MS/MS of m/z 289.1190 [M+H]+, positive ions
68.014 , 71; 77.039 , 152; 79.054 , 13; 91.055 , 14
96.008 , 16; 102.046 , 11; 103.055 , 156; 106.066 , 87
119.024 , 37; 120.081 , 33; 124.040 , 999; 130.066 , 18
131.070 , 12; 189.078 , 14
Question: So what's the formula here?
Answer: C15H16N2O4
Question: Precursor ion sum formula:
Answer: C15H17N2O4+
Question: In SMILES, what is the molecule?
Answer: CCc1ocnc1C(=O)Nc1cccc(CCC(=O)O)c1
Question: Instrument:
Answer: Bruker timsTOF Pro 2
Question: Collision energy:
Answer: 60 eV
Question: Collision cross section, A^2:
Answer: 162.7
